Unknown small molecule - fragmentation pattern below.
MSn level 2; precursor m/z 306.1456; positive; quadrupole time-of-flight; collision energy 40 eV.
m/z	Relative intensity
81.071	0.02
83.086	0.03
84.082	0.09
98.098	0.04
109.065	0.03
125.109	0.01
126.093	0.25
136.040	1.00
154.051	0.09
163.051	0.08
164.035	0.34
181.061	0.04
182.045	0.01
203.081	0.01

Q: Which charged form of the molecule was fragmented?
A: [M+H]+
Q: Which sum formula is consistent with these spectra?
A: C15H19N3O4
Q: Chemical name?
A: N-(2,2-dimethyl-6-oxopiperidin-3-yl)-2H,3H-[1,4]dioxino[2,3-c]pyridine-7-carboxamide
Q: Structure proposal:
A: n1cc2c(cc1C(=O)NC1CCC(=O)NC1(C)C)OCCO2
